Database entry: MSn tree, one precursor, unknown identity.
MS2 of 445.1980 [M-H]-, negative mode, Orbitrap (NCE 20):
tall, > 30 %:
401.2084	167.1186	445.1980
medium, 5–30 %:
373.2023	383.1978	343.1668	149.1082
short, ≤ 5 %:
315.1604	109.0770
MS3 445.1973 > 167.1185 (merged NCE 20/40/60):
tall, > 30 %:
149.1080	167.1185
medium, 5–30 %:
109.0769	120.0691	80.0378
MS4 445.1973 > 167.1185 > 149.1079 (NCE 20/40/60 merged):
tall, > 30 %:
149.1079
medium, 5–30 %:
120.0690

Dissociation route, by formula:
C24H25N6O3- -(C15H10N4O2)-> C9H15N2O- -(H2O)-> C9H13N2-
Question: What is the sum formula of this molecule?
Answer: C24H26N6O3
Question: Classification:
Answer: Benzene and substituted derivatives / Biphenyls and derivatives
Question: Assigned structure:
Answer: CCCc1nc(C(C)(C)O)c(C(=O)O)n1Cc1ccc(-c2ccccc2-c2nn[nH]n2)cc1
Question: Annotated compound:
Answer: Olmesartan
